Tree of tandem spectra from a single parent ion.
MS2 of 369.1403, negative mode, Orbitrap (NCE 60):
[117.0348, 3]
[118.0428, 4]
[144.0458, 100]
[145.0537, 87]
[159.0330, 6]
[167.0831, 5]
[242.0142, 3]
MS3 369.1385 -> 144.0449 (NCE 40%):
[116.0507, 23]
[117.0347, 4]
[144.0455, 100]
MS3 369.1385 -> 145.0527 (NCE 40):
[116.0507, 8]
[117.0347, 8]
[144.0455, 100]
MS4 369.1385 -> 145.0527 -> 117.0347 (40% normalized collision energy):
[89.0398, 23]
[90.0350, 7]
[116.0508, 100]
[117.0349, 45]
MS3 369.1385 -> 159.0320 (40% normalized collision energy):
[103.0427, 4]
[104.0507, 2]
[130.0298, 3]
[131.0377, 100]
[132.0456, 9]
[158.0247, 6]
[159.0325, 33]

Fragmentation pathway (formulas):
C19H21N4O2S- -(C10H15N3OS)-> C9H6NO-
Which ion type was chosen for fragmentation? [M-H]-
What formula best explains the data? C19H22N4O2S
What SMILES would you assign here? COc1ccc2[nH]cc(CC(=O)NC3CCN(c4nccs4)CC3)c2c1
